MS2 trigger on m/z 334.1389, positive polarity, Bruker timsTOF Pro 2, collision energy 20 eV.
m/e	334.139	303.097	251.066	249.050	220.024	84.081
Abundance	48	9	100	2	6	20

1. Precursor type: [M+H]+
2. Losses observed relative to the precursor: CH5N (methylamine) to 303.097
3. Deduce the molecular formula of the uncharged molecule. C17H20FN3OS
4. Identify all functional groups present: amide; secondary amine; benzene ring; piperidine; thiazole; aryl fluoride
5. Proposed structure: C1CN(C(=O)c2csc(Cc3ccccc3F)n2)CCC1NC
